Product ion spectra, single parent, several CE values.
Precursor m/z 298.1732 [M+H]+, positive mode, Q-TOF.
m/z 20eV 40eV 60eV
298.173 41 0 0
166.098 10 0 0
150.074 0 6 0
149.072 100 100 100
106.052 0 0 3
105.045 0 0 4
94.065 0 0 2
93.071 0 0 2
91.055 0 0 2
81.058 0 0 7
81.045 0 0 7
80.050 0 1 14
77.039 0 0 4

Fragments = 166.098 C8H12N3O+; 149.072 C8H9N2O+
Formula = C15H21F2N3O
Smiles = n1c(C(=O)NC2CCC(C(F)F)CC2)cc(C2CC2)n1C
